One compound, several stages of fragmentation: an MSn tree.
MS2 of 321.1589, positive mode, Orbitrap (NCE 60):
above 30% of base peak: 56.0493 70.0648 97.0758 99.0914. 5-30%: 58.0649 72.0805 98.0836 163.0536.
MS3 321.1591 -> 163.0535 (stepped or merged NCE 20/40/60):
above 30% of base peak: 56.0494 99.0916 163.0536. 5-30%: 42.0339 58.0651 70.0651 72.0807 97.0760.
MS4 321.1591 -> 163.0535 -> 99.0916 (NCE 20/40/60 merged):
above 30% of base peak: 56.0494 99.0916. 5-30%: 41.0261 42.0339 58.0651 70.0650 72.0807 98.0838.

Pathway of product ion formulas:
C12H25N4O4S+ -(C7H14N2O2)-> C5H11N2O2S+ -(O2S)-> C5H11N2+
Adduct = [M+H]+
Formula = C12H24N4O4S
Name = 2-{4-[(4-methylpiperazin-1-yl)sulfonyl]piperazin-1-yl}propanoic acid
Smiles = OC(=O)C(C)N1CCN(S(=O)(=O)N2CCN(C)CC2)CC1
